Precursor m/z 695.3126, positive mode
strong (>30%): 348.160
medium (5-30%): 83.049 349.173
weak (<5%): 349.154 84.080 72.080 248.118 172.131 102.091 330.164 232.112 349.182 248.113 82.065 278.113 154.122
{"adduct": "[2M+H]+", "neutral_mass": "347.1533", "formula": "C19H22FNO4", "groups": "amide; benzene ring; morpholine; furan; aryl fluoride", "smiles": "CC1(C)CN(C(=O)Cc2coc3cc(F)ccc23)CC2(CCOC2)O1", "instrument": "Bruker timsTOF Pro 2", "collision_energy": "stepped 20/40/60 eV", "ccs": "251.9"}
